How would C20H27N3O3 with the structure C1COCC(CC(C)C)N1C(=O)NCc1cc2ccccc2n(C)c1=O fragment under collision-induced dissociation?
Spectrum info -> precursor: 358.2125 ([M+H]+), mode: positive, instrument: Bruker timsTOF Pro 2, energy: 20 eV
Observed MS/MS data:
MAJOR (above 30% of base peak): m/z 144.1387 [C8H18NO+], 172.0762 [C11H10NO+], 215.0820 [C12H11N2O2+]
MODERATE (5-30%): m/z 358.2131 [C20H28N3O3+]
